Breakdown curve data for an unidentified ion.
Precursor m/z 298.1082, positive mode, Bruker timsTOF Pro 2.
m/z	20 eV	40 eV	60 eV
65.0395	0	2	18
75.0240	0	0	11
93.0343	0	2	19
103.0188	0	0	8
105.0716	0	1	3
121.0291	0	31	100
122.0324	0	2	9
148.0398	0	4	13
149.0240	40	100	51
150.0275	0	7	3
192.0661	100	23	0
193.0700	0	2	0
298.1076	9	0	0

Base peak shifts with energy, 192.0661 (C10H10NO3+) first, then 121.0291 (C7H5O2+) at the top of the ramp.
{"adduct": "[M+H]+", "fragments": "192.0661 C10H10NO3+, 149.0240 C8H5O3+, 148.0398 C8H6NO2+, 121.0291 C7H5O2+, 93.0343 C6H5O+, 75.0240 C6H3+, 65.0395 C5H5+", "formula": "C17H15NO4", "smiles": "O=C(O)c1cccc(C(=O)N2CCOc3ccccc3C2)c1", "name": "3-(2,3,4,5-tetrahydro-1,4-benzoxazepine-4-carbonyl)benzoic acid"}
